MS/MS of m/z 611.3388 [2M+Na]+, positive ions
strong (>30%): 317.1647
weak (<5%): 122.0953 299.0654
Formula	C16H23FN2O2
Rdbe	6
Smiles	COc1cc(CCNC(=O)N(C)C(C)C2CC2)ccc1F
Instrument	Bruker timsTOF Pro 2
Collision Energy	40 eV
Ccs	228.0
